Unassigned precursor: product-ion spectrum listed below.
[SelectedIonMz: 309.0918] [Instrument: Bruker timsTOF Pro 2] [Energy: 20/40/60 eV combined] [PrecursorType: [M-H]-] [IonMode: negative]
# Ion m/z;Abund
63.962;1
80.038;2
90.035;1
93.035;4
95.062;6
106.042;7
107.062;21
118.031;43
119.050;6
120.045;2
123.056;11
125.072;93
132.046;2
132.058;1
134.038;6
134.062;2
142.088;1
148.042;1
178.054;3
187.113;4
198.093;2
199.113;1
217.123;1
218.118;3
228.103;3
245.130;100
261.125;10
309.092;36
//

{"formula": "C14H18N2O4S", "smiles": "O=S(=O)(Cc1noc2ccccc12)NC1CCCOCC1"}
